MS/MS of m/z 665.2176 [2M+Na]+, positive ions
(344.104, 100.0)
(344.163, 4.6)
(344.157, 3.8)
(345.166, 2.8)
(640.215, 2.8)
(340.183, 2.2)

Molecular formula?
C15H19N3O3S
Q: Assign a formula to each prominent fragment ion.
344.104 C15H19N3NaO3S+
Instrument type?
Bruker timsTOF Pro 2
CE:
20 eV
Collision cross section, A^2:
237.8
